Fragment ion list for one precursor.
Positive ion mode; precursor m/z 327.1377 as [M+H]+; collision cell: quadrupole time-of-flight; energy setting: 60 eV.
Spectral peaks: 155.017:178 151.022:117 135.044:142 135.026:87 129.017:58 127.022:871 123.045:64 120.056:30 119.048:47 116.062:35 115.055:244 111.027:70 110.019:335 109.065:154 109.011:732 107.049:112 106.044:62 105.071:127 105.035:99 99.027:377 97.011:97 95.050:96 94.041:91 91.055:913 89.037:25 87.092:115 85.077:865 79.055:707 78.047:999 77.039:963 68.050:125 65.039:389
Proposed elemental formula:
C15H22N2O4S
Candidate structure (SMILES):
CCOc1ccc(C)cc1S(=O)(=O)N1CCN(C(C)=O)CC1
